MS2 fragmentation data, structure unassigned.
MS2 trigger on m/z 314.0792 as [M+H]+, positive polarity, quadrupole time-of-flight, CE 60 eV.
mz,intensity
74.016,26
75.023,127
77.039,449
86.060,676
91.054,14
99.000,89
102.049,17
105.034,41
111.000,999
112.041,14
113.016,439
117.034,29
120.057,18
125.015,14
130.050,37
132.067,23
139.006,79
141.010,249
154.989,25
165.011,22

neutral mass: 313.0717
precursor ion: C14H17ClNO5+
diagnostic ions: 77.039 = phenyl
formula: C14H16ClNO5
smiles: O=C(O)C1COCCN1C(=O)CCOc1ccccc1Cl
